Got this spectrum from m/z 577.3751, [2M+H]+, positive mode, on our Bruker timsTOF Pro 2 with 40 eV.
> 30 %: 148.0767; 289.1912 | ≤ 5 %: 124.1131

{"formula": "C17H24N2O2", "groups": "amide", "smiles": "O=C(NCC12CCCC1OCC2)c1cc2c([nH]1)CCCC2"}
